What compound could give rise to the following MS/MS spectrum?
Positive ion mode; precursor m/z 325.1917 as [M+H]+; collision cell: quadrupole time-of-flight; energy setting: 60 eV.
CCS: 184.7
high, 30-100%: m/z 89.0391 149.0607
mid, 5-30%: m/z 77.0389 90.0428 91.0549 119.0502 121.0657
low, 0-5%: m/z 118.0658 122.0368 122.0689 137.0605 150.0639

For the [M+H]+ case the neutral comes to 325.1917 - 1.0073 = 324.1844 Da.
My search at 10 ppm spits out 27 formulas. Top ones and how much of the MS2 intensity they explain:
C17H25FN2O3 -1.5 ppm, 97%
C20H24N2O2 +2.0 ppm, 97%
C17H28N2O2S -8.4 ppm, 97%
Fragment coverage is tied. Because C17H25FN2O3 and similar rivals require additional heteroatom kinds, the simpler C20H24N2O2 is chosen (+2.0 ppm; RDBE 10).
Explaining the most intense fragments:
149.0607 C9H9O2+, loss of C11H16N2
137.0605 C8H9O2+, loss of C12H16N2
121.0657 C8H9O+, loss of C12H16N2O
119.0502 C8H7O+, loss of C12H18N2O
91.0549 C7H7+, loss of C13H18N2O2; benzyl/tropylium
89.0391 C7H5+, loss of C13H20N2O2
77.0389 C6H5+, loss of C14H20N2O2; phenyl
Substructures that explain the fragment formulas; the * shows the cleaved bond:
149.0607 *C(=O)c1cccc(COC)c1
137.0605 *OCc1cccc(C(*)=O)c1
121.0657 *c1cccc(COC)c1
119.0502 *c1cccc(COC)c1
Solution: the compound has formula C20H24N2O2 and SMILES c1cccc2c1N(C(C)CNC(=O)c1cccc(COC)c1)CC2.
